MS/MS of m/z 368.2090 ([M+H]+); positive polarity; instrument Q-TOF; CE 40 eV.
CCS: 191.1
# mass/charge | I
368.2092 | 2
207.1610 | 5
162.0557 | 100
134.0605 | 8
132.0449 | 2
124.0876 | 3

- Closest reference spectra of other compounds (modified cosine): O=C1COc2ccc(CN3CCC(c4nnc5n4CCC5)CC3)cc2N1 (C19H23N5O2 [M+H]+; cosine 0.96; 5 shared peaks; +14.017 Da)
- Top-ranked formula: C20H25N5O2
- What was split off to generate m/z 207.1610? C9H7NO2
- Tentative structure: O=C1COc2ccc(CN3CCC(c4nnc5n4CCCC5)CC3)cc2N1
